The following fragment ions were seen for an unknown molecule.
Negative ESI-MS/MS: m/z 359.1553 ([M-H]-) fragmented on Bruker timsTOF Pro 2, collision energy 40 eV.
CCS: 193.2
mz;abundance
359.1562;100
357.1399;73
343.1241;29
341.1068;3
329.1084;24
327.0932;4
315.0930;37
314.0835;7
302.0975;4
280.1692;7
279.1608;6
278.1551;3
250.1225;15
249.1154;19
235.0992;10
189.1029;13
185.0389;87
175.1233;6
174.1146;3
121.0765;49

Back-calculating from [M-H]-, 359.1553 + 1.0073 yields a neutral mass of 360.1626 Da.
At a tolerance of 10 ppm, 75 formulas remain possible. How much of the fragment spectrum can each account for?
C9H26FN8O2PS +1.3 ppm, 97%
C18H24N4O2S +1.6 ppm, 99%
C16H29N2O3PS -3.0 ppm, 96%
C16H26FN2O4P +3.2 ppm, 98%
Fragment-based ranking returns C18H24N4O2S; error = +1.6 ppm, RDBE = 9.
Fragment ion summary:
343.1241 C17H19N4O2S-, loss of CH4
329.1084 C16H17N4O2S-, loss of C2H6
315.0930 C15H15N4O2S-, loss of C3H8
314.0835 C15H14N4O2S-, loss of C3H9
185.0389 C7H9N2O2S-, loss of C11H14N2
175.1233 C11H15N2-, loss of C7H8N2O2S
121.0765 C7H9N2-, loss of C11H14N2O2S
Each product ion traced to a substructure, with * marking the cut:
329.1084 *CN1Cc2cccc(NS(=O)(=O)c3ccc(N(C)C)nc3)c2C1
315.0930 *N1Cc2cccc(NS(=O)(=O)c3ccc(N(C)C)nc3)c2C1
185.0389 *S(=O)(=O)c1ccc(N(C)C)nc1
175.1233 *Nc1cccc2c1CN(CCC)C2
Pretty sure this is CCCN1Cc2cccc(NS(=O)(=O)c3ccc(N(C)C)nc3)c2C1 - formula checks out as C18H24N4O2S.
